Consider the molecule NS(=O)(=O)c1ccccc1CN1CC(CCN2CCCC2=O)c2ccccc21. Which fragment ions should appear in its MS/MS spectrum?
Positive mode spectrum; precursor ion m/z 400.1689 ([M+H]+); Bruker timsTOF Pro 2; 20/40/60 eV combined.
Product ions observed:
strong (over 30%): 400.170 [C21H26N3O3S+] | medium (5 to 30%): 98.061 [C5H8NO+], 113.084 [C6H11NO+], 118.066 [C8H8N+], 119.073 [C8H9N+], 130.066 [C9H8N+], 132.081 [C9H10N+], 144.081 [C10H10N+], 145.089 [C10H11N+], 230.142 [C14H18N2O+], 383.144 [C21H23N2O3S+] | weak (up to 5%): 112.076 [C6H10NO+], 117.058 [C8H7N+], 131.073 [C9H9N+], 206.097 [C15H12N+], 212.131, 234.128 [C17H16N+]
